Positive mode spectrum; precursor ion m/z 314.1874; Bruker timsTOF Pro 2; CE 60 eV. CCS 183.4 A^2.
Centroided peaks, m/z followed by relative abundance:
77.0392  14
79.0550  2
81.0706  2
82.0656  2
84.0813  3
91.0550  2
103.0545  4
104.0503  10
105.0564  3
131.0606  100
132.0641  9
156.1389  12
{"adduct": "[M+H]+", "formula": "C18H23N3O2", "name": "2-(1H-indazol-5-yl)-1-[4-(oxolan-3-yl)piperidin-1-yl]ethan-1-one", "smiles": "O=C(Cc1ccc2[nH]ncc2c1)N1CCC(C2CCOC2)CC1"}
